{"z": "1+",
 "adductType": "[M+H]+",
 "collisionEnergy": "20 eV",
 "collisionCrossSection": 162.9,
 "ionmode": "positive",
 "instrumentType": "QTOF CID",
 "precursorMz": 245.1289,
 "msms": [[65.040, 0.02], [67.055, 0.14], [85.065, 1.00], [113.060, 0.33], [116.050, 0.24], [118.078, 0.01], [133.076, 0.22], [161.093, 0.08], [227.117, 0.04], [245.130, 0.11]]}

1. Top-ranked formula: C14H16N2O2
2. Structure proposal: N#Cc1ccc(CNC(=O)C2CCOCC2)cc1
